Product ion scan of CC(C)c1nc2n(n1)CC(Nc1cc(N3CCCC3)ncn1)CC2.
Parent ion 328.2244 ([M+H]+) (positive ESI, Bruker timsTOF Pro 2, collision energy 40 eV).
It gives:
121.077  0.02 = C7H9N2+, 122.072  0.02 = C6H8N3+, 136.114  0.05, 138.103  0.04 = C7H12N3+, 149.095  0.03 = C8H11N3+, 161.083  0.02 = C8H9N4+, 162.091  0.02 = C8H10N4+, 164.119  0.43 = C9H14N3+, 165.115  0.42 = C8H13N4+, 177.115  0.04 = C9H13N4+, 189.114  0.17 = C10H13N4+, 191.130  0.03 = C10H15N4+, 202.122  0.03 = C11H14N4+, 203.130  0.18 = C11H15N4+, 217.145  0.04 = C12H17N4+, 229.146  0.09, 231.161  0.27, 300.219  0.03, 312.194  0.08 = C16H22N7+, 328.225  1.00 = C17H26N7+
CCS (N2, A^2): 188.6
